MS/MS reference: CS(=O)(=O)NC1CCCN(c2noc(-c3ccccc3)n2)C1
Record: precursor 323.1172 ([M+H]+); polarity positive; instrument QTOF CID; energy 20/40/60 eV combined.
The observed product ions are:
77.0386=31 82.0651=5 105.0338=68 131.0608=5 145.0403=6 157.0766=6 172.0513=12 174.0670=16 200.0824=16 228.1140=100 244.1314=6 323.1177=98
